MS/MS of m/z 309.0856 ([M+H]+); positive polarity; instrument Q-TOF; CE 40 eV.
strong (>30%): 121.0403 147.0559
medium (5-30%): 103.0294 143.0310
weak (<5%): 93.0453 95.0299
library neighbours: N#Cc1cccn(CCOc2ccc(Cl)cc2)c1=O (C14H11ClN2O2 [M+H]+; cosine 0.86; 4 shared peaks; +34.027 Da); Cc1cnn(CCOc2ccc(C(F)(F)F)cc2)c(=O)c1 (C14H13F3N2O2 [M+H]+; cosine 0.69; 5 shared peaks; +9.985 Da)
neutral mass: 308.0773
formula: C15H11F3N2O2
fragments: 103.0294 C6H3N2+, 93.0453 C5H5N2+
rdbe: 10
smiles: N#Cc1cccn(CCOc2ccccc2C(F)(F)F)c1=O
